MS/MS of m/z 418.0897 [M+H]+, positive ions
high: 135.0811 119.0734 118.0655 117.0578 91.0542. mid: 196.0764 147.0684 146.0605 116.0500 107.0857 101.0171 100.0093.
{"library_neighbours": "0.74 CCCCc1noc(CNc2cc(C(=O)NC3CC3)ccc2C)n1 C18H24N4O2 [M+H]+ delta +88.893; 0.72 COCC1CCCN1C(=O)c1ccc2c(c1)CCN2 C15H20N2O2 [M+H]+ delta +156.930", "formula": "C19H19N3O4S2", "precursor_ion": "C19H20N3O4S2+", "groups": "amide, sulfonamide, benzene ring, thiazole", "smiles": "Cc1cccc(OC(C)C(=O)Nc2ccc(S(=O)(=O)Nc3nccs3)cc2)c1", "instrument": "Bruker timsTOF Pro 2", "collision_energy": "60 eV", "ccs": "210.6"}
